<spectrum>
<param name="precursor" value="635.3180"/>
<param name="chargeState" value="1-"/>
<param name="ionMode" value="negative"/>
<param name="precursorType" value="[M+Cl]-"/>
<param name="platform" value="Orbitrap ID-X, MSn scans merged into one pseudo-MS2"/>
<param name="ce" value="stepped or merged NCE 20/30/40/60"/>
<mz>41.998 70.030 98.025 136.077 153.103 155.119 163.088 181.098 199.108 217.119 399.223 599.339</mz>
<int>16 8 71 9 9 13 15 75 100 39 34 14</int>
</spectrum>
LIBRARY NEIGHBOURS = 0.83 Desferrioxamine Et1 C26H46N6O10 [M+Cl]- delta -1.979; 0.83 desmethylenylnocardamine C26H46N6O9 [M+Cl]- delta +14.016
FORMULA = C27H48N6O9
NP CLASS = Amino acids and Peptides > Oligopeptides
GROUPS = lactam
SMILES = O=C1CCC(=O)N(O)CCCCCNC(=O)CCC(=O)N(O)CCCCCNC(=O)CCC(=O)N(O)CCCCCN1
NAME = Nocardamine
